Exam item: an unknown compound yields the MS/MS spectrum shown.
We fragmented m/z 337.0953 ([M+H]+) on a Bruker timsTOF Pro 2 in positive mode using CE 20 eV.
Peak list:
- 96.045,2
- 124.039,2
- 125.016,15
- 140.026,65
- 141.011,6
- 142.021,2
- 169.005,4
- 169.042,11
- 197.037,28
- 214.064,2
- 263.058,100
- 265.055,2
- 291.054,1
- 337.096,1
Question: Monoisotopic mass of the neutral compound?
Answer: 336.0877
Question: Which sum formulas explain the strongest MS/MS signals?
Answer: 263.058 C13H12ClN2O2+, 197.037 C10H10ClO2+, 169.042 C9H10ClO+, 169.005 C8H6ClO2+, 141.011 C7H6ClO+, 140.026 C7H7ClN+, 125.016 C7H6Cl+
Question: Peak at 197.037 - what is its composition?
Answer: C10H10ClO2+
Question: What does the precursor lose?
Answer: C3H6O2 (C3H6O2 (methyl acetate or propionic acid)) to 263.058
Question: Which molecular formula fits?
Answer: C16H17ClN2O4
Question: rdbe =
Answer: 9
Question: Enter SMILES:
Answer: CCOC(=O)C(NC(=O)Cc1cc(C)on1)c1ccc(Cl)cc1
